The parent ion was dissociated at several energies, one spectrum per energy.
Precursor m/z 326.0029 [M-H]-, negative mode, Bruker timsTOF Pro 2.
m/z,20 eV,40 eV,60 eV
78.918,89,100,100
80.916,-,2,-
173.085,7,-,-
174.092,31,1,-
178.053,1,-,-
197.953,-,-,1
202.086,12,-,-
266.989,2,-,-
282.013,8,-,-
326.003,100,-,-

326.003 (C13H13BrNO4-) rules the low-energy spectrum, and 78.918 (Br-) rules the high-energy one.
FRAGMENTS: 202.086 C12H12NO2-; 174.092 C11H12NO-; 78.918 Br-
FORMULA: C13H14BrNO4
SMILES: COc1ccc(CNC(=O)C2(C(=O)O)CC2)cc1Br
